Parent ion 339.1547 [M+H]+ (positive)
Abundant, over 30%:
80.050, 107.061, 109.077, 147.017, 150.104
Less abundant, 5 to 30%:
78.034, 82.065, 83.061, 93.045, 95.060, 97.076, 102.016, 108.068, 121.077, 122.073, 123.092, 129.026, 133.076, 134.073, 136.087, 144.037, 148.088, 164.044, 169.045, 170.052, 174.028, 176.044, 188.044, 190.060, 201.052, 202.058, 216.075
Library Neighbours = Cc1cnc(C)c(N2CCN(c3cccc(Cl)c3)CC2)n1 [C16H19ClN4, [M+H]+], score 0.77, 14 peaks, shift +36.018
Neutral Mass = 338.1467
Candidate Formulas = C12H18F4N6O (-1.2 ppm), C17H20F6 (+1.5 ppm), C15H17F3N6 (+2.2 ppm), C17H26N2OS2 (-3.6 ppm); 52 CHNOPSFCl formulas within 10 ppm
Formula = C15H17F3N6
Precursor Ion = C15H18F3N6+
Fragments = 216.075 C9H9F3N3+; 190.060 C7H7F3N3+; 150.104 C8H12N3+; 148.088 C8H10N3+; 147.017 C5H2F3N2+; 134.073 C7H8N3+; 109.077 C6H9N2+; 107.061 C6H7N2+
Smiles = Cc1cnc(C)c(N2CCN(c3nccc(C(F)(F)F)n3)CC2)n1
Name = 2,5-dimethyl-3-{4-[4-(trifluoromethyl)pyrimidin-2-yl]piperazin-1-yl}pyrazine
Instrument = Bruker timsTOF Pro 2
Collision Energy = 60 eV
Ccs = 178.0
